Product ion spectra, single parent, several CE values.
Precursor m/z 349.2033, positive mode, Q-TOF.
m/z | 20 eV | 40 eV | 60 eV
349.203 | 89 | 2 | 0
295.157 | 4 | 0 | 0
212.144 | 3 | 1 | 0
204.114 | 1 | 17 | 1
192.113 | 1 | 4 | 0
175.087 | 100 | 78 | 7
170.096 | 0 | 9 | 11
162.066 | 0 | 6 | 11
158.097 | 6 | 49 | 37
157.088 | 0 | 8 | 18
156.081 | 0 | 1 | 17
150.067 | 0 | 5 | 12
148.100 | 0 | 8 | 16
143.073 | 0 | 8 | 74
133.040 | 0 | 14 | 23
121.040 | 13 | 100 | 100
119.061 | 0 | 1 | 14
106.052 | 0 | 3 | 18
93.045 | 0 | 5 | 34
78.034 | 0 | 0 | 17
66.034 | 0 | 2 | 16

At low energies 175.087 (C10H11N2O+) dominates the spectrum; 121.040 (C6H5N2O+) does so at high energies.
Fragmented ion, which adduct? [M+H]+. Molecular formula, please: C21H24N4O. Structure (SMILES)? Cc1ccc2c(CCNC(=O)c3ccc(NCC4CC4)nc3)c[nH]c2c1.
